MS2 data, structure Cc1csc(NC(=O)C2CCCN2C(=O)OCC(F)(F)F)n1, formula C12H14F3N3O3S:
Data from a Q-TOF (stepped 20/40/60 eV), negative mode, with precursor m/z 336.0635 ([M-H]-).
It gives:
(68.996 70), (99.006 97), (113.018 48), (136.016 30), (136.052 79),
(138.997 22), (193.044 175), (208.019 483), (208.055 141), (236.050 1000)
CCS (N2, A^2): 172.1
